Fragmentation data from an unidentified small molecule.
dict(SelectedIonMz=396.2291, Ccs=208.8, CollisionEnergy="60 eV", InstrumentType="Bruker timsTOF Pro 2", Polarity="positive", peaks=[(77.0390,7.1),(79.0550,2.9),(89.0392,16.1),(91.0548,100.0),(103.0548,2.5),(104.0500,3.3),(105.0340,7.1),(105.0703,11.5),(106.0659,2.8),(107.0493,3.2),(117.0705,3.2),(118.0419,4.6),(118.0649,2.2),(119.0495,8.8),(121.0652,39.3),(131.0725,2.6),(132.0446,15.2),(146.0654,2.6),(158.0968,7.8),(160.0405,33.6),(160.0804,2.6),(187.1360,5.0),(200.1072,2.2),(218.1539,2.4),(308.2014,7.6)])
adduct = [M+H]+
formula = C23H29N3O3
smiles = COc1ccc(CCC2CCN(C(=O)c3ccc(CNC(N)=O)cc3)CC2)cc1
